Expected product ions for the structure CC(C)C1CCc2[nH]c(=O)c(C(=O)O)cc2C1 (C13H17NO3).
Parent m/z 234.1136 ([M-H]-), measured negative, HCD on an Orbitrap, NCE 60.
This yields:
[40.0189,2.2],[41.9981,3.2],[79.0185,4.0],[120.0451,100.0],[122.0608,4.0],[132.0452,4.2],[144.0452,3.2],[146.0608,21.5],[188.1078,3.1],[190.1235,31.9]
